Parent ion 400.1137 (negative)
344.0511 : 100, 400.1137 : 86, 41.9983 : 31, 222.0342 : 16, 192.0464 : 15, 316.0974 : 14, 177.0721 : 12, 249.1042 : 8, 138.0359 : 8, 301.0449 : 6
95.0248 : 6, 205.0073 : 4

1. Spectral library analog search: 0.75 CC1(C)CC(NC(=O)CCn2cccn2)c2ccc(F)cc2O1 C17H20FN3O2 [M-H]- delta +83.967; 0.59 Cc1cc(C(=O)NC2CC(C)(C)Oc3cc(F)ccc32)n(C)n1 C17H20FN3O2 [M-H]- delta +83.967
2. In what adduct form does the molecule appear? [M-H]-
3. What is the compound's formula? C20H20FN3O3S
4. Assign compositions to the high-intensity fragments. 344.0511 C16H11FN3O3S-, 222.0342 C9H8N3O2S-, 205.0073 C9H5N2O2S-, 192.0464 C10H7FNO2-, 177.0721 C11H10FO-, 138.0359 C7H5FNO-, 95.0248 C4H3N2O-, 41.9983 CNO-
5. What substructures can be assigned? amide, benzene ring, thiophene, aryl fluoride
6. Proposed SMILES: CC1(C)CC(NC(=O)CCc2nc(-c3cccs3)no2)c2ccc(F)cc2O1
7. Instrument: Orbitrap ID-X
8. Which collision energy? NCE 20
